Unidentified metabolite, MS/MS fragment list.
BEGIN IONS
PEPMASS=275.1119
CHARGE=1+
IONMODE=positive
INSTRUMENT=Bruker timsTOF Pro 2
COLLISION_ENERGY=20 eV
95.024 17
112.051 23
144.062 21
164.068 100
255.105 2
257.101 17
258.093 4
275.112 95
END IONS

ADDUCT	[M+H]+
NEUTRAL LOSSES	H2O (water) to 257.101
FORMULA	C11H13F3N4O
SMILES	O=C(NCC12CNCC1(C(F)(F)F)C2)c1ccn[nH]1
